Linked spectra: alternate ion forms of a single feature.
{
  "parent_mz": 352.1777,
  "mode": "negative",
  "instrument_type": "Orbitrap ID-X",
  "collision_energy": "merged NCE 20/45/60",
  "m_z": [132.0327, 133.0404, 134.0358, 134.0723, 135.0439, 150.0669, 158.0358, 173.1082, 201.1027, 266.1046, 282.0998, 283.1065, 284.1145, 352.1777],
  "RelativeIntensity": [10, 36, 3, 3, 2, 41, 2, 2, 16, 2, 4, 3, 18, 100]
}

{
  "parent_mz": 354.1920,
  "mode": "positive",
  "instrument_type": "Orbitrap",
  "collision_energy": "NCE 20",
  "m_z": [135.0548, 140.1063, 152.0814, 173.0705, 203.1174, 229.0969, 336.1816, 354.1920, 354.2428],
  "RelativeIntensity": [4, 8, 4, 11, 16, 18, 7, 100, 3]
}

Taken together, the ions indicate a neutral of 353.1850 from 352.1777 as [M-H]-, 353.1847 from 354.1920 as [M+H]+.
{"formula": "C19H23N5O2", "fragments": "from the [M+H]+ precursor, 336.1816 C19H22N5O+; 229.0969 C13H13N2O2+; 203.1174 C12H15N2O+; 173.0705 C10H9N2O+; 152.0814 C7H10N3O+", "smiles": "CC(C)c1cc(NC(=O)c2ccc3c(c2)[nH]c(=O)n3C2CCCC2)n[nH]1"}
